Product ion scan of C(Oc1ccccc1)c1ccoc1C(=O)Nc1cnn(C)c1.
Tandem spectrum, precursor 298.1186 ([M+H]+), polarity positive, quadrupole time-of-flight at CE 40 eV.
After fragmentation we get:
high (>30%): 204.078, 136.052, 109.029
mid (5-30%): 190.062, 189.055, 188.056, 187.051, 176.083, 175.051, 163.051, 161.056, 160.062, 136.040, 134.024, 131.060, 124.052
CCS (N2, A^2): 173.1
